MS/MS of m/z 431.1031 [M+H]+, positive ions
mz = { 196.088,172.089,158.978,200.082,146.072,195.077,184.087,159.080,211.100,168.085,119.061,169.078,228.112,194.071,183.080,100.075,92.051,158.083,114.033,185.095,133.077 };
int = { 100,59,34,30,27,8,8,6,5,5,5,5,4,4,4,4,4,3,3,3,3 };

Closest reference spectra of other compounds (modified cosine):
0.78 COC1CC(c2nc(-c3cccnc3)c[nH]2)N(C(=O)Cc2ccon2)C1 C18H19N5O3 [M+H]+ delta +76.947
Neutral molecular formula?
C21H20Cl2N4O2
MS2 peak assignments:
200.082 C11H10N3O+; 196.088 C11H15ClN+; 158.978 C7H5Cl2+
What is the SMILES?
C(=O)(Cc1ccc(Cl)cc1Cl)N1CC(OC)CC1c1nc(-c2cccnc2)c[nH]1
Instrument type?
Bruker timsTOF Pro 2
Energy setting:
60 eV
Collision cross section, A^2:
202.3
